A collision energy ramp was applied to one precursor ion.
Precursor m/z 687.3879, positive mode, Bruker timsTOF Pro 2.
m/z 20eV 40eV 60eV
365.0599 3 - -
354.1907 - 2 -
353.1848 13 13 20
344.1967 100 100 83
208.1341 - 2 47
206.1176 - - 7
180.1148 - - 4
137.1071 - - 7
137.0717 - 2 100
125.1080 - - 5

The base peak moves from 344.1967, C19H26N3O3+, at the lowest energy to 137.0717, C7H9N2O+, at the highest.
Ion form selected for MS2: [2M+H]+. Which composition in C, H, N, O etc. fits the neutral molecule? C19H25N3O3. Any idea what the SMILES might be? C(=O)(c1cc(C(C)C)[nH]n1)N1CCc2cc(OC)c(OC)cc2CC1.
